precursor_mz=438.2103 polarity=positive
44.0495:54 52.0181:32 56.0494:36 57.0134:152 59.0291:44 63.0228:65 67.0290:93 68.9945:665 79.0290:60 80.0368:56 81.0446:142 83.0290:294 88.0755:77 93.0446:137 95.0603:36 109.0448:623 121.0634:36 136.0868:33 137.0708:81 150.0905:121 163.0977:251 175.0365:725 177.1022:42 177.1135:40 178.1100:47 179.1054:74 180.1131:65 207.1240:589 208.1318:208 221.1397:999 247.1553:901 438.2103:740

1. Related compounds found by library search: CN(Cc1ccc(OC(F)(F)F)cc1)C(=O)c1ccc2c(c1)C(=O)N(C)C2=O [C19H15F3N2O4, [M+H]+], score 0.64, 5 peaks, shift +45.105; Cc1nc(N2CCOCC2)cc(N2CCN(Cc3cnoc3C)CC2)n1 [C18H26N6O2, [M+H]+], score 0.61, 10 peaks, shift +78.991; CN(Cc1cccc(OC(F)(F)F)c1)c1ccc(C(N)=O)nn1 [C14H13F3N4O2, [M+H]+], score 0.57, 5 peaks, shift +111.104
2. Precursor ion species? [M+H]+
3. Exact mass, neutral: 437.2039
4. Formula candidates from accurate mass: C14H34F2N5O4PS (-1.6 ppm), C21H26F3N5O2 (-1.9 ppm), C23H29F2NO5 (+3.8 ppm); 63 CHNOPSFCl formulas within 5 ppm
5. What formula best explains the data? C21H26F3N5O2
6. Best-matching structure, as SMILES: Cc1nc(N2CCOCC2)cc(N2CCN(Cc3ccc(OC(F)(F)F)cc3)CC2)n1
7. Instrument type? Orbitrap ID-X, MSn scans merged into one pseudo-MS2
8. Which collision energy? merged NCE 20/40/60
